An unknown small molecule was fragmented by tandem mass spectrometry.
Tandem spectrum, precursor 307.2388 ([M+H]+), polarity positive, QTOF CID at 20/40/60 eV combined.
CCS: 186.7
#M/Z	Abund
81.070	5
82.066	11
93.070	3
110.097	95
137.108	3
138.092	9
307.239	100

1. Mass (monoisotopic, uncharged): 306.2307
2. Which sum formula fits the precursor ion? C18H31N2O2+
3. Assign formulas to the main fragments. 138.092 C8H12NO+, 137.108 C8H13N2+, 110.097 C7H12N+, 93.070 C7H9+, 82.066 C5H8N+, 81.070 C6H9+
4. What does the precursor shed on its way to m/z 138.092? C10H19NO
5. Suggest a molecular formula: C18H30N2O2
6. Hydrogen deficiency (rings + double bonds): 5
7. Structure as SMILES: O=C(NC1CCC2(CCOCC2)CC1)C12CCCC1NCC2
